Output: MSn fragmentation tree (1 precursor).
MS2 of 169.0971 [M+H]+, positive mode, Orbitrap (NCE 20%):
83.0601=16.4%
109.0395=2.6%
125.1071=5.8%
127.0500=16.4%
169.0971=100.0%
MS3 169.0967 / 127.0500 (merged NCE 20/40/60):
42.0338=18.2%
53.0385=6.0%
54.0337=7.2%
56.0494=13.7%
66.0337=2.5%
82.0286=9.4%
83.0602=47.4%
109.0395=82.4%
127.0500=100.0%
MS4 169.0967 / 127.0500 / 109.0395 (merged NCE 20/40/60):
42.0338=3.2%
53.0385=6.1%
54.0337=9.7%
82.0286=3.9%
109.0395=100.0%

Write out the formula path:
C8H13N2O2+, minus C3H6 gives C5H7N2O2+, minus H2O gives C5H5N2O+
Q: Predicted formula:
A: C8H12N2O2
Q: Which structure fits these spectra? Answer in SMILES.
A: n1(C)ncc(C(=O)O)c1C(C)C
